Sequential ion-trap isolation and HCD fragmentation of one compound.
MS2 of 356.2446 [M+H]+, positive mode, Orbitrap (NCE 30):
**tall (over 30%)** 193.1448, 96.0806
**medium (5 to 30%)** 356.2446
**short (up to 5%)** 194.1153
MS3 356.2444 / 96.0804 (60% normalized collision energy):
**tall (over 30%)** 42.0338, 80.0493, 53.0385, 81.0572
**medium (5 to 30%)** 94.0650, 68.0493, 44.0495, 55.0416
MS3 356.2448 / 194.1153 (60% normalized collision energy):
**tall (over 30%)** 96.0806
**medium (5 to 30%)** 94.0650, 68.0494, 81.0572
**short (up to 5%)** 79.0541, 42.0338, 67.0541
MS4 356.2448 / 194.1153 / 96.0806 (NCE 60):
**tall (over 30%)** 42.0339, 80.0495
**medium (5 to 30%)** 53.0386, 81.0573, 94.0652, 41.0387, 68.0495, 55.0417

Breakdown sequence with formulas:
C20H30N5O+, minus C14H20N4O gives C6H10N+
C20H30N5O+, minus C11H16N gives C9H14N4O+, minus C3H4N3O gives C6H10N+
Formula: C20H29N5O
Smiles: CCn1cnnc1C1CCN(CC(=O)N(c2ccccc2)C(C)C)CC1
